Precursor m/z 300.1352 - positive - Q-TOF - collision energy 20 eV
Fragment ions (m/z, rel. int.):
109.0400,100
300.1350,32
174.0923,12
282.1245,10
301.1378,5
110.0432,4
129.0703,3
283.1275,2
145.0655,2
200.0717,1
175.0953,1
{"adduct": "[M+H]+", "neutral_mass": "299.1270", "precursor_ion": "C16H18N3O3+", "fragments": "282.1245 C16H16N3O2+, 174.0923 C11H12NO+, 109.0400 C5H5N2O+", "neutral_losses": "H2O (water) to 282.1245", "formula": "C16H17N3O3", "rdbe": "10", "groups": "carboxylic acid, amide, benzene ring, pyrrolidine, pyrazole", "smiles": "Cn1cc(C(=O)N2CC(C(=O)O)C(c3ccccc3)C2)cn1"}
